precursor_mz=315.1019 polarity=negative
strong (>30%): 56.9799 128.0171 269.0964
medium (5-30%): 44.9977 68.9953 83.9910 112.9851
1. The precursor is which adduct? [M+HCOO]-
2. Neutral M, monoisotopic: 270.1038
3. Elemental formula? C12H18N2O3S
4. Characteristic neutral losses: CH2O2 (formic acid from the adduct) to 269.0964
5. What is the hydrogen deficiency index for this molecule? 5
6. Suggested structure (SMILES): CC(O)c1ncc(C(=O)NC2(C)CCOCC2)s1
7. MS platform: Orbitrap ID-X
8. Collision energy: merged NCE 15/20/60
